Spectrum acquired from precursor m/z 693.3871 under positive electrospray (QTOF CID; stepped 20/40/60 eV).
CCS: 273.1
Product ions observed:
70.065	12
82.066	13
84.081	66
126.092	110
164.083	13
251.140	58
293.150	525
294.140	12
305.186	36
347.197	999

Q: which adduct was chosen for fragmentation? [2M+H]+. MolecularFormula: C19H26N2O4. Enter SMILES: CC(=O)N1CCC(NC(=O)COc2ccc(OCC3CC3)cc2)CC1. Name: N-(1-acetylpiperidin-4-yl)-2-[4-(cyclopropylmethoxy)phenoxy]acetamide.
